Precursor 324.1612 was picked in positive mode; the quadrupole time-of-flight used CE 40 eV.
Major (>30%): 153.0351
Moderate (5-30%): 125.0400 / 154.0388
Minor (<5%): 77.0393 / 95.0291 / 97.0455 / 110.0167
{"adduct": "[M+H]+", "formula": "C17H22FNO4", "smiles": "CCOC(=O)C1(NC(=O)c2ccc(OC)c(F)c2)CCCCC1", "name": "ethyl 1-(3-fluoro-4-methoxybenzamido)cyclohexane-1-carboxylate"}
